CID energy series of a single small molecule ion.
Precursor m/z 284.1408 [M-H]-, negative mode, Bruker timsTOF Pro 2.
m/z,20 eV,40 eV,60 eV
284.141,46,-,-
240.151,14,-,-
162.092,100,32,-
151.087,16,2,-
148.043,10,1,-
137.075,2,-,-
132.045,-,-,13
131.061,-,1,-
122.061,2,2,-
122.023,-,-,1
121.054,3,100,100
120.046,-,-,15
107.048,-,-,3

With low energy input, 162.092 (C10H12NO-) is the prominent product ion; with high energy input, 121.054 (C7H7NO-) is.
Fragments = 240.151 C15H18N3-; 162.092 C10H12NO-; 132.045 C8H6NO-; 121.054 C7H7NO-; 120.046 C7H6NO-
Formula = C16H19N3O2
Smiles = CCc1cc(C(=O)N2CC(C)Oc3cc(C)ccc32)[nH]n1
